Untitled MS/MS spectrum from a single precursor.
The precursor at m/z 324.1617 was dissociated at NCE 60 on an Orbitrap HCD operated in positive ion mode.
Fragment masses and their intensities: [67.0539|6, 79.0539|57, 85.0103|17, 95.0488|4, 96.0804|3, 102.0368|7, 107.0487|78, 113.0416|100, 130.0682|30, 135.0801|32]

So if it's [M+H]+, the molecule itself is 324.1617 - 1.0073 = 323.1544 Da.
Formula: C17H25NO3S, -3.4 ppm, RDBE 6 (one of 14 candidates at 5 ppm).
Interpretation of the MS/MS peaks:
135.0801 C9H11O+, loss of C8H15NO2S
130.0682 C6H12NS+, loss of C11H14O3
113.0416 C6H9S+, loss of C11H17NO3
107.0487 C7H7O+, loss of C10H19NO2S; hydroxybenzyl
79.0539 C6H7+, loss of C11H19NO3S
Pieces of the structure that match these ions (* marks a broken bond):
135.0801 *Cc1ccc(OCC)cc1
130.0682 *NCC1(*)CCSCC1
113.0416 *CC1(*)CCSCC1
79.0539 *c1ccc(*)cc1
The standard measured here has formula C17H25NO3S and structure CCOc1ccc(CC(=O)NCC2(OC)CCSCC2)cc1.
